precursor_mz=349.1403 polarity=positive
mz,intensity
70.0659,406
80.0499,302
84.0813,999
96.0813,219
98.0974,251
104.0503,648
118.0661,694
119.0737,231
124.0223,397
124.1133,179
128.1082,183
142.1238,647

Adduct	[M+H]+
Formula	C15H22F2N2O3S
Fragments	142.1238 C8H16NO+, 98.0974 C6H12N+, 84.0813 C5H10N+, 80.0499 C5H6N+, 70.0659 C4H8N+
Name	2-difluoromethanesulfonyl-N-[2-(2,6-dimethylmorpholin-4-yl)ethyl]aniline
Smiles	CC1CN(CCNc2ccccc2S(=O)(=O)C(F)F)CC(C)O1
Instrument	Bruker timsTOF Pro 2
Collision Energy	60 eV
Ccs	171.8
